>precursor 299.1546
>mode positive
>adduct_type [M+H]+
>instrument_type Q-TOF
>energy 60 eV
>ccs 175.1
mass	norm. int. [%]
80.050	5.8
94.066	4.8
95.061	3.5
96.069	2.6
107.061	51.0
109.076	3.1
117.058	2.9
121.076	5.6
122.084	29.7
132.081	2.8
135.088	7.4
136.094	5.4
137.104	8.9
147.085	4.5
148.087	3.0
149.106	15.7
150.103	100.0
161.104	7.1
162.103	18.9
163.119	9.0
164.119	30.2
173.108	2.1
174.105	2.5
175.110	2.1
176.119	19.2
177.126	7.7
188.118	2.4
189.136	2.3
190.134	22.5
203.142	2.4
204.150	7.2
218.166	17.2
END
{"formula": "C13H22N4O2S", "smiles": "n1c(CC)cc(N2CCC(CS(N)(=O)=O)CC2)nc1C"}
